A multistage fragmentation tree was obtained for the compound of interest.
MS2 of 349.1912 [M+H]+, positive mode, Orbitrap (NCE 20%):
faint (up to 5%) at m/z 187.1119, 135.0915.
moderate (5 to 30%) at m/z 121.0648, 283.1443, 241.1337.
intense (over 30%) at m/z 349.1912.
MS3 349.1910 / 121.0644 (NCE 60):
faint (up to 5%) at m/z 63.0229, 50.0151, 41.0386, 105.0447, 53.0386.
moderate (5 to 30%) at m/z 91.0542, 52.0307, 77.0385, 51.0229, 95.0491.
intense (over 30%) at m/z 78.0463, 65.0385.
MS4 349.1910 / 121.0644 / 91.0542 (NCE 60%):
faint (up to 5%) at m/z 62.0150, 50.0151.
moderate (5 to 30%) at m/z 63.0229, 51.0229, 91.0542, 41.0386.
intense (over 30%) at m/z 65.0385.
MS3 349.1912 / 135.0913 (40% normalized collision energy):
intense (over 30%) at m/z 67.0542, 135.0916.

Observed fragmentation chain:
C22H25N2O2+, minus C14H16N2O gives C8H9O+, minus CH2O gives C7H7+
{"formula": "C22H24N2O2", "smiles": "COc1cccc(CN2C(=O)C3CCCC3=Nc3cc(C)c(C)cc32)c1"}
